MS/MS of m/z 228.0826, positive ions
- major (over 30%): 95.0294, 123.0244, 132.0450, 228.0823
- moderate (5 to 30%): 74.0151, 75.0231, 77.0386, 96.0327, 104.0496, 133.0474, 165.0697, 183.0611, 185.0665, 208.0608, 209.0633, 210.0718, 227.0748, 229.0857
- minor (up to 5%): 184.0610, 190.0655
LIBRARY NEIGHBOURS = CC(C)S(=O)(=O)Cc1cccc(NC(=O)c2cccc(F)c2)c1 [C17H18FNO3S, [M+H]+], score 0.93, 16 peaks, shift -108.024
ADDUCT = [M+H-CH3OH]+
NEUTRAL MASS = 259.1009
CANDIDATE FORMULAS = C8H14FN7S (0.0 ppm), C15H14FNO2 (+2.6 ppm), C10H14F5NO (+7.7 ppm), C10H17N3O3S (+9.6 ppm); 16 CHNOPSFCl formulas within 10 ppm
FORMULA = C15H14FNO2
PRECURSOR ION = C14H11FNO+
FRAGMENTS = 132.0450 C8H6NO+; 123.0244 C7H4FO+; 95.0294 C6H4F+; 77.0386 C6H5+; 75.0231 C6H3+
NAME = 4-fluoro-N-[3-(methoxymethyl)phenyl]benzamide
SMILES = COCc1cccc(NC(=O)c2ccc(F)cc2)c1
INSTRUMENT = Bruker timsTOF Pro 2
COLLISION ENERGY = 20/40/60 eV combined
CCS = 145.5
